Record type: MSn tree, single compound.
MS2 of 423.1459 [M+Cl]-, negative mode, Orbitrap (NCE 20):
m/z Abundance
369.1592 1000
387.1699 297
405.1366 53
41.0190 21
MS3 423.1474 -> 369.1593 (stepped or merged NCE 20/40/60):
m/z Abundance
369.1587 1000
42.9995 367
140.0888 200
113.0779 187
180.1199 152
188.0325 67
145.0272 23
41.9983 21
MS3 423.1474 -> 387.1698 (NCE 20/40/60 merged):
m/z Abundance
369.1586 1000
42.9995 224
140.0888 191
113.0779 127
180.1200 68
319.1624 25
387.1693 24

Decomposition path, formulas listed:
C17H24BClF3N2O4- -(ClH3O)-> C17H21BF3N2O3-
C17H24BClF3N2O4- -(ClH)-> C17H23BF3N2O4-
FORMULA	C17H24BF3N2O4
SMILES	CC(C)CC(NC(=O)C(C)(C)NC(=O)c1ccccc1C(F)(F)F)B(O)O
